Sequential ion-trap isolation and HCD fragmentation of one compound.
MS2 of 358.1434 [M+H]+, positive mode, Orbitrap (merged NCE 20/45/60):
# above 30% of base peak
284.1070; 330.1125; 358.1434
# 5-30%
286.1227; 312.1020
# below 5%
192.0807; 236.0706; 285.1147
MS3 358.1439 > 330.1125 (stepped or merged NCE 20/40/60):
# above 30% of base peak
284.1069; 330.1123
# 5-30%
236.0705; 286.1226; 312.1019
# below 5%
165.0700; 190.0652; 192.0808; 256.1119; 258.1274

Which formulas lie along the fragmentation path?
C23H20NO3+ -(C2H4)-> C21H16NO3+
Q: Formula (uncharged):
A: C23H19NO3
Q: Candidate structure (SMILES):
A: c1cccc2c1ccc1nc(-c3ccccc3O)cc(CC(=O)OCC)c12
